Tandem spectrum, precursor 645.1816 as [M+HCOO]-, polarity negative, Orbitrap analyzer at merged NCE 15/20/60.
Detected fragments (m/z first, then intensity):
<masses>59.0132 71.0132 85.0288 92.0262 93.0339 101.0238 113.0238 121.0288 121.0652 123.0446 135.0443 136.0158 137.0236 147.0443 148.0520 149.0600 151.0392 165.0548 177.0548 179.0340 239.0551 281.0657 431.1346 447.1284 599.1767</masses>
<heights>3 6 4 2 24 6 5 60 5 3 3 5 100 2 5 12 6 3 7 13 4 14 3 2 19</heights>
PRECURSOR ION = C31H33O15-
FRAGMENTS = 281.0657 C13H13O7-, 179.0340 C9H7O4-, 137.0236 C7H5O3-, 121.0288 C7H5O2-, 93.0339 C6H5O-
FORMULA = C30H32O13
NP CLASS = Terpenoids; Monoterpenoids
NAME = mudanpioside C
SMILES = CC12CC3(O)OC(O1)C1(COC(=O)c4ccccc4)C3CC21OC1OC(COC(=O)c2ccc(O)cc2)C(O)C(O)C1O
MAIN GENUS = Paeonia
